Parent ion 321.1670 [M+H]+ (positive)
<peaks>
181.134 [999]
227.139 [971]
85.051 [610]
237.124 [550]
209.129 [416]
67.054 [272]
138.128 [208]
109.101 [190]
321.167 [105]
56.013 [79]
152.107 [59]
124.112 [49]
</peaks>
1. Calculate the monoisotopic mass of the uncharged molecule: 320.1597
2. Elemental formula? C14H20N6O3
3. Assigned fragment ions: 237.124 C12H17N2O3+, 209.129 C11H17N2O2+, 181.134 C10H17N2O+, 138.128 C9H16N+, 109.101 C8H13+, 85.051 C2H5N4+, 67.054 C5H7+, 56.013 C2H2NO+
4. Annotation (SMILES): CCC1CCC2(CC1)NC(=O)N(CC(=O)Nc1ncn[nH]1)C2=O
5. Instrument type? Orbitrap ID-X, MSn scans merged into one pseudo-MS2
6. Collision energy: stepped or merged NCE 15/20/40/60
